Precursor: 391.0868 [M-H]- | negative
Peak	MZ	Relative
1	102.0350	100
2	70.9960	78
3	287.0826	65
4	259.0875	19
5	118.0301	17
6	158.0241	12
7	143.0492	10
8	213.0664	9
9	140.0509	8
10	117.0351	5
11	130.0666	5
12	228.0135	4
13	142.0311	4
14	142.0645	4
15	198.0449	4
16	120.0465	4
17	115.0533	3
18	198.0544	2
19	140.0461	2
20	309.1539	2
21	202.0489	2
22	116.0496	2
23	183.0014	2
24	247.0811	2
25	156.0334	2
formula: C20H16N4O3S
smiles: c1cc(NC(=O)c2oc3ccccc3c2NC(=O)c2snnc2C)ccc1C
instrument: Bruker timsTOF Pro 2
collision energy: 60 eV
ccs: 194.3
